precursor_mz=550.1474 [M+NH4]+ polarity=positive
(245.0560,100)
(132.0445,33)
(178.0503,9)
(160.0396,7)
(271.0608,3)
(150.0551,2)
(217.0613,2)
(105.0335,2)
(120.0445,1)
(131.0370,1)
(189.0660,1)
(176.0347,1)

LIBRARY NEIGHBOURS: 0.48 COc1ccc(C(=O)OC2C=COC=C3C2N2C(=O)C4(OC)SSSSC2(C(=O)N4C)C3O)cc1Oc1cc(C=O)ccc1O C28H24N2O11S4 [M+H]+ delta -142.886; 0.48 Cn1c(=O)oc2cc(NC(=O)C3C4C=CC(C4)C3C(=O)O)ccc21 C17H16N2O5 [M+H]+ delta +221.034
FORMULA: C27H20N2O10
PRECURSOR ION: C27H24N3O10+
RDBE: 19
CLASS: Benzene and substituted derivatives / Diphenylethers
NAME: Dethiosecoemestrin
SMILES: COc1ccc(C(=O)OC2C=COC=C3C=C4C(=O)N(C)C(=O)C(=O)N4C32)cc1Oc1cc(C=O)ccc1O
MAIN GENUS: Aspergillus
INSTRUMENT: Orbitrap ID-X
COLLISION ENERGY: merged NCE 15/20/60
